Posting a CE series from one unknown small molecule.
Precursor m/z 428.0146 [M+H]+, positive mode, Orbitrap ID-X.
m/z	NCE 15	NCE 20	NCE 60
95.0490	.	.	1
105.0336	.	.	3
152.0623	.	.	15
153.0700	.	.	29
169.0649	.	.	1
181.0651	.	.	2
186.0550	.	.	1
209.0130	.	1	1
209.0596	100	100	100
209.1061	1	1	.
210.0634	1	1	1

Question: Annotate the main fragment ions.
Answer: 209.0596 C14H9O2+; 153.0700 C12H9+; 152.0623 C12H8+
Question: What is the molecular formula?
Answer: C20H14INO2
Question: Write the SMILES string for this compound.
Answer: O=C1c2ccccc2C(O)(c2ccccc2)N1c1ccc(I)cc1
